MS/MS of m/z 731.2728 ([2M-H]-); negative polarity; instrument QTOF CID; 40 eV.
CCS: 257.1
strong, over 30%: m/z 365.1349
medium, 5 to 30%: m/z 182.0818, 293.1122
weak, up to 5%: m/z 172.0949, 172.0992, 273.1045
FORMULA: C15H21F3N2O5
FRAGMENTS: 293.1122 C12H16F3N2O3-, 182.0818 C9H12NO3-, 172.0992 C8H14NO3-
GROUPS: carboxylic acid, amide, lactam, trifluoromethyl
SMILES: O=C(O)CCN(CC1CCCO1)C(=O)C1CC(=O)N(CC(F)(F)F)C1
NAME: 3-{1-[5-oxo-1-(2,2,2-trifluoroethyl)pyrrolidin-3-yl]-N-[(oxolan-2-yl)methyl]formamido}propanoic acid
